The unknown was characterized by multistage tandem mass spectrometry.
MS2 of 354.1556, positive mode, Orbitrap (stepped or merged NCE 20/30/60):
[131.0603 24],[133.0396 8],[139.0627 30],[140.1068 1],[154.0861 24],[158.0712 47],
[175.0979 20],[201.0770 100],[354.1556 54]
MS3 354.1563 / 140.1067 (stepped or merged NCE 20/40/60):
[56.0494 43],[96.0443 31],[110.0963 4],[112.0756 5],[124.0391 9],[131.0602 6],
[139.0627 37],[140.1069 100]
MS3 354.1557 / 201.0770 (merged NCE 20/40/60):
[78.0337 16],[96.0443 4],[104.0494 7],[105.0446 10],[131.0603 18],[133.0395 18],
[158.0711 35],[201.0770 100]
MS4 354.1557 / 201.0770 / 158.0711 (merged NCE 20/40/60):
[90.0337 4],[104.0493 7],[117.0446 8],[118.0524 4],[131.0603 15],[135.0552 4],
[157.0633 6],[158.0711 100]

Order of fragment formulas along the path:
C18H20N5O3+, minus C8H11NO2 gives C10H9N4O+, minus CHNO gives C9H8N3+
1. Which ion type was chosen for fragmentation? [M+H]+
2. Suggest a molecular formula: C18H19N5O3
3. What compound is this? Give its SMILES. COc1ccc(OC)c(NC(=O)NCc2cccnc2-n2ccnc2)c1
